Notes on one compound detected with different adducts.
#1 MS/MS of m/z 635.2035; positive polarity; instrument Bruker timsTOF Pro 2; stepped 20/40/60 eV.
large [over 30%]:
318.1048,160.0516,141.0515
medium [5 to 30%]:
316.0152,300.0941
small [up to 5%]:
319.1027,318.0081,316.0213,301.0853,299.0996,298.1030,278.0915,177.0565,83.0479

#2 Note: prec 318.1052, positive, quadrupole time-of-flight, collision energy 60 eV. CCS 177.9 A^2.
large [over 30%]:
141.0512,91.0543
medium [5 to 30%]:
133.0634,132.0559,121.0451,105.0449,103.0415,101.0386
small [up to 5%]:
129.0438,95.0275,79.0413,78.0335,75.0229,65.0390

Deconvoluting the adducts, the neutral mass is 317.0981 from 635.2035 as [2M+H]+; 317.0979 from 318.1052 as [M+H]+.
Question: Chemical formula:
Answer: C16H13F2N3O2
Question: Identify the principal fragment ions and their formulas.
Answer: from the [2M+H]+ precursor, 318.1048 C16H14F2N3O2+; 300.0941 C16H12F2N3O+
Question: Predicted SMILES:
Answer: O=C(O)c1n[nH]c2ccc(NCc3ccc(C(F)F)cc3)cc12
